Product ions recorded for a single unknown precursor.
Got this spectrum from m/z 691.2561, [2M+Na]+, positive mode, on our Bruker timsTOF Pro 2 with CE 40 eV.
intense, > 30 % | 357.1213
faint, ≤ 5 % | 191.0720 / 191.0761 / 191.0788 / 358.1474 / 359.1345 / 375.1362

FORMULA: C17H19FN2O4
SMILES: CC(C)(C)c1cc(C(=O)NC(CC(=O)O)c2ccc(F)cc2)no1
